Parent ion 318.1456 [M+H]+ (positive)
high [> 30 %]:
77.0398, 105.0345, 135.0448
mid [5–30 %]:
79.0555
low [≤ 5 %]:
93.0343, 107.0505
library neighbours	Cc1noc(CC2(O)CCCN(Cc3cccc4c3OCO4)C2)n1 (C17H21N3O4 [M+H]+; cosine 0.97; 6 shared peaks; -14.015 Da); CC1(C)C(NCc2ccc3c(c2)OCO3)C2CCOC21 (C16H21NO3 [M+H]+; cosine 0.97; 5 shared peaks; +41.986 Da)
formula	C16H19N3O4
fragments	135.0448 C8H7O2+, 105.0345 C7H5O+, 77.0398 C6H5+
diagnostic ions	77.0398 = phenyl
rdbe	9
groups	tertiary amine, benzene ring, morpholine
smiles	O1C(C)CN(Cc2cccc3c2OCO3)CC1c1nnc(C)o1
instrument	Bruker timsTOF Pro 2
collision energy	60 eV
ccs	177.3
